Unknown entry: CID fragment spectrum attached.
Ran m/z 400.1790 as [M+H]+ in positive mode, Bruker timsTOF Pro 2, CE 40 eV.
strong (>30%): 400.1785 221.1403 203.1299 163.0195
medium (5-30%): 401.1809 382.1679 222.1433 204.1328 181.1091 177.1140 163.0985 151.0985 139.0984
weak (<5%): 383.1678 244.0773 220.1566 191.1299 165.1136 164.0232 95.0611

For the [M+H]+ case the neutral comes to 400.1790 - 1.0073 = 399.1717 Da.
Mass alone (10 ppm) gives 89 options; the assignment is C20H22FN5O3, error +2.6 ppm, RDBE 12.
Peak-by-peak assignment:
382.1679 C20H21FN5O2+, loss of water (H2O)
177.1140 C9H13N4+, loss of C11H10FNO3
163.0195 C9H4FO2+, loss of C11H19N5O
139.0984 C6H11N4+, loss of C14H12FNO3
Suggested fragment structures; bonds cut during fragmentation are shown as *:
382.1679 *C1CC(CNC(=O)c2coc3cc(F)ccc23)N(c2cc(N(C)C)ncn2)C1
163.0195 *C(=O)c1coc2cc(F)ccc12
139.0984 *N(*)c1cc(N(C)C)ncn1
In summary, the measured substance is CN(C)c1cc(N2CC(O)CC2CNC(=O)c2coc3cc(F)ccc23)ncn1, of composition C20H22FN5O3.
